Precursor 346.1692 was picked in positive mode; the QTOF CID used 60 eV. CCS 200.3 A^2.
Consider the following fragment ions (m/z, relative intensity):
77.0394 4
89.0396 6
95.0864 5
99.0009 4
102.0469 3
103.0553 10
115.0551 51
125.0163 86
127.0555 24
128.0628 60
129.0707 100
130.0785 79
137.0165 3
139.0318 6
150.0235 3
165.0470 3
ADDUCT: [M+H]+
FORMULA: C19H24ClN3O
SMILES: N#CC1CCC(CNC(=O)NC2CC(c3ccc(Cl)cc3)C2)CC1
NAME: 1-[(4-cyanocyclohexyl)methyl]-3-[(1r,3r)-3-(4-chlorophenyl)cyclobutyl]urea
